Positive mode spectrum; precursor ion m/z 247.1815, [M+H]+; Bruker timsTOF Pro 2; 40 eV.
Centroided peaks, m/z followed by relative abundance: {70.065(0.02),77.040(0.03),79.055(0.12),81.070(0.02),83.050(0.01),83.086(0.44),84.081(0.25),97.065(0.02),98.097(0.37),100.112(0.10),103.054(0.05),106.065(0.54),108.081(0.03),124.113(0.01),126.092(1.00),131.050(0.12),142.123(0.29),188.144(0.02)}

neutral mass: 246.1732
formula: C15H22N2O
rdbe: 6
groups: amide, primary amine, benzene ring, piperidine
smiles: CC1CCCN(C(=O)CC(N)c2ccccc2)C1
